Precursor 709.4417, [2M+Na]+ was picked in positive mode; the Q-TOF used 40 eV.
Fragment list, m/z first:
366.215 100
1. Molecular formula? C20H29N3O2
2. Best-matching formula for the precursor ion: C40H58N6NaO4+
